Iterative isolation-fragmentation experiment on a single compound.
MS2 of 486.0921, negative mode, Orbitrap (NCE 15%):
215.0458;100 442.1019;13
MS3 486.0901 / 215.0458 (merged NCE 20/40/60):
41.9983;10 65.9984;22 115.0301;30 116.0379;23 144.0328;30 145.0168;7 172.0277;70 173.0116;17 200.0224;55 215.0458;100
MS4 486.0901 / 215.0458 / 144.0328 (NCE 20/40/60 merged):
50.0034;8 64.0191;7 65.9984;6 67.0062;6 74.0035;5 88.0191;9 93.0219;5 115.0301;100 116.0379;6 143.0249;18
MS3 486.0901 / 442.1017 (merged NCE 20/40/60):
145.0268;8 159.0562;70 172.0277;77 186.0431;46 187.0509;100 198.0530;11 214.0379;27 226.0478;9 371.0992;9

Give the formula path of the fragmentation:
C23H15F3N3O6-, minus CO2 gives C22H15F3N3O4-
{"adduct": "[M-H]-", "formula": "C23H16F3N3O6", "smiles": "Cn1c(=O)oc2cc(-n3cc(C(=O)O)c(=O)n(C4CCc5c4cccc5C(F)(F)F)c3=O)ccc21", "name": "Fulacimstat"}
